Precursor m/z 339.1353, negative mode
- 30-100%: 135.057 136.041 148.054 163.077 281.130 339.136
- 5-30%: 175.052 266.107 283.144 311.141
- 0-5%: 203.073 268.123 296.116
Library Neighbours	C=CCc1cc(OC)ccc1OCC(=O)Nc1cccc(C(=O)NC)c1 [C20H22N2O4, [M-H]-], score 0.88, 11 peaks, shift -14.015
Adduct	[M-H]-
Neutral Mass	340.1423
Formula	C19H20N2O4
Smiles	C=CCc1cc(OC)ccc1OCC(=O)Nc1ccc(C(N)=O)cc1
Instrument	Bruker timsTOF Pro 2
Collision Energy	20 eV
Ccs	191.8
